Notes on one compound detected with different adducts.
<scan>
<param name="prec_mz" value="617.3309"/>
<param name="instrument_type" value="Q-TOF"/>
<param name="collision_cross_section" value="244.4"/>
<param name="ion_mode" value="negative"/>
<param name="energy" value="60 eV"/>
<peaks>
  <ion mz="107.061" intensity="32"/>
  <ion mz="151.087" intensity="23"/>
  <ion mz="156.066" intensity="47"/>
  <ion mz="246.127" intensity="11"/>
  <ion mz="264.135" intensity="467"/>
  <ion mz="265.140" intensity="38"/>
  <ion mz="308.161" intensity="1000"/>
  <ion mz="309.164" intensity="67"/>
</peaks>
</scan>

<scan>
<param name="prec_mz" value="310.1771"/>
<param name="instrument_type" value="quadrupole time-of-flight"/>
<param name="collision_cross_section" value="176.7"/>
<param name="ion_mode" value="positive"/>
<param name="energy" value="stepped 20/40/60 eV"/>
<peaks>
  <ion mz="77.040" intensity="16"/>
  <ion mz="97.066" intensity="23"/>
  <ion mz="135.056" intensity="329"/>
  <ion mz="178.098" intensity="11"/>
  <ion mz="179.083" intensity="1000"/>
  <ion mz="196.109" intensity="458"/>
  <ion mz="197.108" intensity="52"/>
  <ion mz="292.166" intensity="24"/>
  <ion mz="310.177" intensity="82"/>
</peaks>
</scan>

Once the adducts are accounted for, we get 309.1691 from 617.3309 as [2M-H]-, 309.1698 from 310.1771 as [M+H]+.
formula: C15H23N3O4
fragments: from the [2M-H]- precursor, 308.161 C15H22N3O4-, 264.135 C13H18N3O3-, 156.066 C7H10NO3-, 107.061 C6H7N2-
smiles: CC1Cc2c(C(=O)NC3(CO)CCOCC3)n[nH]c2C(C)O1
